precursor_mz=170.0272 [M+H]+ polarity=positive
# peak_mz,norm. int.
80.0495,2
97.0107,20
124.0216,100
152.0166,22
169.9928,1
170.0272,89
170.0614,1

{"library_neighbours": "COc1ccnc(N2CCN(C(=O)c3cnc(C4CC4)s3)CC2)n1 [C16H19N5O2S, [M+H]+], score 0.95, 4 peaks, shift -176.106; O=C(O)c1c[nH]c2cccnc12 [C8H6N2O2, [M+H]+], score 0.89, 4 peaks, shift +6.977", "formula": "C7H7NO2S", "smiles": "O=C(O)c1ncsc1C1CC1", "instrument": "Orbitrap ID-X", "collision_energy": "NCE 20%"}
